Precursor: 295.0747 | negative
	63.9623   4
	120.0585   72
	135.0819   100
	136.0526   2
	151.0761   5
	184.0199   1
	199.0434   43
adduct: [M-H]-
candidate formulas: C8H16F4N2O3S (+0.7 ppm), C8H17ClN6O2S (-0.8 ppm), C13H16N2O4S (-3.7 ppm), C8H13F5N2O4 (+8.2 ppm); 50 CHNOPSFCl formulas within 10 ppm
formula: C13H16N2O4S
precursor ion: C13H15N2O4S-
fragments: 199.0434 C9H11O3S-, 135.0819 C9H11O-, 120.0585 C8H8O-
rdbe: 7
smiles: COc1c(C)cc(C)cc1S(=O)(=O)Nc1cnoc1C
instrument: Bruker timsTOF Pro 2
collision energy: 40 eV
ccs: 165.3
